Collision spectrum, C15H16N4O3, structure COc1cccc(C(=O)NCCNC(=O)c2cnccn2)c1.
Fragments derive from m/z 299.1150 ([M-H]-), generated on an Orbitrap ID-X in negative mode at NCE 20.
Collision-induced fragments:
41.998 (16)(CNO-) 122.035 (17)(C5H4N3O-) 150.055 (8)(C8H8NO2-) 219.077 (4)(C11H11N2O3-) 299.115 (100)(C15H15N4O3-)
